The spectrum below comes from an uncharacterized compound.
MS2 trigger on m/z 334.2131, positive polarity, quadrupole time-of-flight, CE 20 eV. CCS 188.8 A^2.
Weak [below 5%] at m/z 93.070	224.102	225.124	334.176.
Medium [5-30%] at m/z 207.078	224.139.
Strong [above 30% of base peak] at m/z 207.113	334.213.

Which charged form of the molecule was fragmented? [M+H]+. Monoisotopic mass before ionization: 333.2052. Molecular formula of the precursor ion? C18H28N3O3+. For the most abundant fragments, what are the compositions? 224.139 C11H18N3O2+, 207.113 C11H15N2O2+. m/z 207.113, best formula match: C11H15N2O2+. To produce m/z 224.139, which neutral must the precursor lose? C7H10O. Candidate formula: C18H27N3O3. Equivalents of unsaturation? 7. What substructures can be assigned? amide; alcohol; pyrazole. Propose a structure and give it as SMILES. CCn1nc(C(=O)NC2CC3(CC(O)C3)C2)c2c1C(C)OC(C)C2.
